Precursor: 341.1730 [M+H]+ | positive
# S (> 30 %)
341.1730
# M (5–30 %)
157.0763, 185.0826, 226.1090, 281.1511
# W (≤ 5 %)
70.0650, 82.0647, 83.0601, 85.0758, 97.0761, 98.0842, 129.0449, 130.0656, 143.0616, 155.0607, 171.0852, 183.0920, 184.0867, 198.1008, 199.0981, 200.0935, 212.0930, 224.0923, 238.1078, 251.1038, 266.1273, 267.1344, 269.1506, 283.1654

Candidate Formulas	C17H20N6O2 (+2.8 ppm), C16H24N2O6 (+6.7 ppm), C15H19F3N6 (+10.0 ppm); 49 CHNOPSFCl formulas within 10 ppm
Formula	C17H20N6O2
Fragments	281.1511 C15H17N6+, 269.1506 C14H17N6+, 267.1344 C14H15N6+, 226.1090 C12H12N5+, 212.0930 C11H10N5+, 185.0826 C10H9N4+, 98.0842 C5H10N2+
Rdbe	11
Name	2-methoxy-1-(4-{3-methyl-[1,2,4]triazolo[3,4-a]phthalazin-6-yl}piperazin-1-yl)ethan-1-one
Smiles	COCC(=O)N1CCN(c2nn3c(C)nnc3c3ccccc23)CC1
Instrument	Bruker timsTOF Pro 2
Collision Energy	20/40/60 eV combined
Ccs	170.5
